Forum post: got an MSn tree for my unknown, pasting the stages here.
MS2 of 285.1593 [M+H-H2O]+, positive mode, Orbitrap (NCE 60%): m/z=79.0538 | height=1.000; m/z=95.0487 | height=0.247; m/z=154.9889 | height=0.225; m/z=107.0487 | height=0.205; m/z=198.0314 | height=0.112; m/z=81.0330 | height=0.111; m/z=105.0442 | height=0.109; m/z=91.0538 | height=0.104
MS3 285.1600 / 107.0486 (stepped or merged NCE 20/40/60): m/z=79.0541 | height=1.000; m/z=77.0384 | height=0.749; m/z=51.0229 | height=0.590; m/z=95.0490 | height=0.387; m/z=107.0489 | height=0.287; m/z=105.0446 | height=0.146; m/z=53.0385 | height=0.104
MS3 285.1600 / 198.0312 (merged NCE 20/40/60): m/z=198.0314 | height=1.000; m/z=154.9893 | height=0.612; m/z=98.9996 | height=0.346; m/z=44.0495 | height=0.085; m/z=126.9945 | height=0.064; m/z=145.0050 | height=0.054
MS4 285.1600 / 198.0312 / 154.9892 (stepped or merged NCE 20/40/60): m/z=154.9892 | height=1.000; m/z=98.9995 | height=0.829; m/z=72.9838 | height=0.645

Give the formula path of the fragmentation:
C17H21N2O2+, minus C10H14N2O gives C7H7O+
formula	C17H22N2O3
smiles	O=C(NCCCc1ccccc1)NCCC(O)c1ccoc1
